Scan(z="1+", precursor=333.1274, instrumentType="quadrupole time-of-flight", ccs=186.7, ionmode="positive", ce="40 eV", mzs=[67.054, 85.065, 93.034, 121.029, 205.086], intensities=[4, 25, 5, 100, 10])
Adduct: [M+H]+
Formula: C17H20N2O3S
Groups: amide; benzene ring; thiazole
Smiles: O=C(NCCc1cscn1)c1ccc(OCC2CCCO2)cc1
